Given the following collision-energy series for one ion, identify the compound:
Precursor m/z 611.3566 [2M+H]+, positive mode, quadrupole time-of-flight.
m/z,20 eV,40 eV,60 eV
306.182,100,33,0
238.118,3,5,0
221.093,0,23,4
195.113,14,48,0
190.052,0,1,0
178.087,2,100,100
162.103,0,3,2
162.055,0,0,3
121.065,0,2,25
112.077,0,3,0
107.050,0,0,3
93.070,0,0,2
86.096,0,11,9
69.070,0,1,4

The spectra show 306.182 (C16H24N3O3+) as the strongest signal at low energy, with 178.087 (C10H12NO2+) taking its place at high energy.
Major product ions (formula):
306.182 C16H24N3O3+; 221.093 C11H13N2O3+; 195.113 C10H15N2O2+; 178.087 C10H12NO2+; 121.065 C8H9O+; 86.096 C5H12N+
Provide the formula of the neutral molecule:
C16H23N3O3
Elucidated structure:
C1C(C)C1CNC(=O)NCc1cccc(OCC(=O)NC)c1
